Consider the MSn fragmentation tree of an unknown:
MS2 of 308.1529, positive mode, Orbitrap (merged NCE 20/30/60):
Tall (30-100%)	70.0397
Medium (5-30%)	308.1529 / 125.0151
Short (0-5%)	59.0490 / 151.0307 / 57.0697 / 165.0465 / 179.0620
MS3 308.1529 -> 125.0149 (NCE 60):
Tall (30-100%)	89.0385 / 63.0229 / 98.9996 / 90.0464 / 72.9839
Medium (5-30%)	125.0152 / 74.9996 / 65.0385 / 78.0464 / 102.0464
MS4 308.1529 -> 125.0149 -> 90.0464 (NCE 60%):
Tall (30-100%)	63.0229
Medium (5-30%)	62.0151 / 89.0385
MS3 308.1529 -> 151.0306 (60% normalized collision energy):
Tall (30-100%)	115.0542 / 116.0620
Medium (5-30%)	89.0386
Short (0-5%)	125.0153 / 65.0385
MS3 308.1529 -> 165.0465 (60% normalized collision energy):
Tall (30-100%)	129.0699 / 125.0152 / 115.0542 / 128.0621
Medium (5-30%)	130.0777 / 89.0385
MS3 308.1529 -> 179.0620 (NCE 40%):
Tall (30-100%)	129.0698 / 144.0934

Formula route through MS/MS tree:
C16H23ClN3O+ -(C9H17N3O)-> C7H6Cl+ -(Cl)-> C7H6+
C16H23ClN3O+ -(C7H15N3O)-> C9H8Cl+
C16H23ClN3O+ -(C6H13N3O)-> C10H10Cl+
C16H23ClN3O+ -(C5H11N3O)-> C11H12Cl+
adduct	[M+H]+
formula	C16H22ClN3O
name	Tebuconazole
smiles	CC(C)(C)C(O)(CCc1ccc(Cl)cc1)Cn1cncn1
